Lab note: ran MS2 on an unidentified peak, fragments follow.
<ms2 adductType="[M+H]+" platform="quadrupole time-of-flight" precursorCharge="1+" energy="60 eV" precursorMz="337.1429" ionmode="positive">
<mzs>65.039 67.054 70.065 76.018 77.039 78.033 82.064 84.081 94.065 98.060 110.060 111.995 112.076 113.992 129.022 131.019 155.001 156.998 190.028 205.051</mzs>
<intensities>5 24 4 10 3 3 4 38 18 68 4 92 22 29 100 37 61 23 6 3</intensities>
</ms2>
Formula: C16H21ClN4O2
Smiles: O=C(Nc1cc(Cl)ccn1)C1CCN(C(=O)N2CCCC2)CC1
